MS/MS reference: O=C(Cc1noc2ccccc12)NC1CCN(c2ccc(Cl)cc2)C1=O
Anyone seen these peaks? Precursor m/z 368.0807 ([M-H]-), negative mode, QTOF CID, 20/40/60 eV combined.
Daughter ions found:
Major (over 30%): 93.0350 134.0615 [C8H8NO-] 118.0303 [C7H4NO-] 368.0813 [C19H15ClN3O3-] 174.0437
Moderate (5 to 30%): 126.0110 [C6H5ClN-] 325.0758 [C18H14ClN2O2-] 235.0284 [C11H8ClN2O2-] 233.0121 175.0519 [C9H7N2O2-] 201.0663 [C11H9N2O2-] 132.0452 [C8H6NO-] 160.0418 [C9H6NO2-]
Minor (up to 5%): 119.0503 92.0271 199.0633 102.0363 [C7H4N-] 198.0544 172.0784 207.0335 [C10H8ClN2O-]
